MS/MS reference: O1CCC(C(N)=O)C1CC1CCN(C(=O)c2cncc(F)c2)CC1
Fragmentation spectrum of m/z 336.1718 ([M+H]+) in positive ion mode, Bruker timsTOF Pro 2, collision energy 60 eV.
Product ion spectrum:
Mass = 75.011 76.019 77.040 79.055 82.066 91.055 96.025 98.040 105.071 124.020 126.036
int = 2 9 3 2 3 6 100 5 4 41 10
CCS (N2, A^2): 173.3
